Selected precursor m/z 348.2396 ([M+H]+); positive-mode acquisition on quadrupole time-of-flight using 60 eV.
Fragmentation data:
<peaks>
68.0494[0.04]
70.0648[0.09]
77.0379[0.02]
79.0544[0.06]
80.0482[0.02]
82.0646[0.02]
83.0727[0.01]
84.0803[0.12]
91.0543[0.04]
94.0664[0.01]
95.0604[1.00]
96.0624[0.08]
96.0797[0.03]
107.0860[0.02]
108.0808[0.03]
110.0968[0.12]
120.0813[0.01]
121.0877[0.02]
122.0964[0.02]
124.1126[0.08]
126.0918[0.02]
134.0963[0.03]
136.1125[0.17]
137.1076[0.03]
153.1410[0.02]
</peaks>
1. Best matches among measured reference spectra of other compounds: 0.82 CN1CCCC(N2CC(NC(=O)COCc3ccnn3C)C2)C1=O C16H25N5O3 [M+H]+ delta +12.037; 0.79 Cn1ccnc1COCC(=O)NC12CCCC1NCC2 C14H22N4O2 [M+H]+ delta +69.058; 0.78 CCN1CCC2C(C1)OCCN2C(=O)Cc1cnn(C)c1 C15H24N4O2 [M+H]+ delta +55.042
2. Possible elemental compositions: C18H29N5O2 (+0.6 ppm), C16H34N3O3P (-4.2 ppm), C17H34ClN3O2 (-4.7 ppm), C16H28F3N5 (+7.6 ppm); 12 CHNOPSFCl formulas within 10 ppm
3. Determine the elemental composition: C18H29N5O2
4. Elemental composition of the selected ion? C18H30N5O2+
5. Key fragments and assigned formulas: 136.1125 C9H14N+, 95.0604 C5H7N2+, 84.0803 C5H10N+
6. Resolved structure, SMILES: CC(=O)N1CCCC1C1CCCN1CC(=O)N(C)Cc1cnn(C)c1
7. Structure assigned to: 2-{1'-acetyl-[2,2'-bipyrrolidin]-1-yl}-N-methyl-N-[(1-methyl-1H-pyrazol-4-yl)methyl]acetamide
